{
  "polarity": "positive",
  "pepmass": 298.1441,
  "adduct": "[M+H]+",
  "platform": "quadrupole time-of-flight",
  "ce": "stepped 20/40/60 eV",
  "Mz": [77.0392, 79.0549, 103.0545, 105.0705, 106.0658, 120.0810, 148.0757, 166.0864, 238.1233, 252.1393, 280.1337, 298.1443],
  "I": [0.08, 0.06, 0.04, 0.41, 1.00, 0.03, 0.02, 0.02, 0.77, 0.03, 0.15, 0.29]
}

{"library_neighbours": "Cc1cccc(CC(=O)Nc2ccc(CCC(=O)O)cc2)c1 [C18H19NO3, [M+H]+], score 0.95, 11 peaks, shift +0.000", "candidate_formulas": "C18H19NO3 (+1.1 ppm), C12H25Cl2N3O (-2.2 ppm), C8H17F2N7O3 (+2.5 ppm), C13H19F4NO2 (+5.5 ppm), C11H24FN3OS2 (+7.9 ppm); 26 CHNOPSFCl formulas within 10 ppm", "formula": "C18H19NO3", "neutral_losses": "H2O (water) to 280.1337; C2H4O2 (acetic acid) to 238.1233", "smiles": "Cc1ccc(CC(=O)Nc2ccc(CCC(=O)O)cc2)cc1"}
